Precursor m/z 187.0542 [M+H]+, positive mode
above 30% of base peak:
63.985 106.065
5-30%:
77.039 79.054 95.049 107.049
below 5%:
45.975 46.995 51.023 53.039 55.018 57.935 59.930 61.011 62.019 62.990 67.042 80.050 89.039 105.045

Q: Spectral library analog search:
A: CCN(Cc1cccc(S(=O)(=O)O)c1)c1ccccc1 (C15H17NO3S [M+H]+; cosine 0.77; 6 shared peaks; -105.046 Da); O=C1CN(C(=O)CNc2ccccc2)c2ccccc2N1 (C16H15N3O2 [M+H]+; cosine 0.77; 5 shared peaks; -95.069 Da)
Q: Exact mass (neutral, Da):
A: 186.0463
Q: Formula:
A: C7H10N2O2S
Q: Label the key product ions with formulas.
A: 106.065 C7H8N+, 79.054 C6H7+, 77.039 C6H5+, 63.985 H2NOS+
Q: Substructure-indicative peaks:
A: 77.039 = phenyl
Q: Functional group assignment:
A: primary amine, sulfonamide, benzene ring
Q: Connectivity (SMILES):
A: c1(S(N)(=O)=O)ccc(CN)cc1
Q: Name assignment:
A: mafenide
Q: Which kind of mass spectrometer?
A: Orbitrap ID-X
Q: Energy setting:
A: NCE 60%
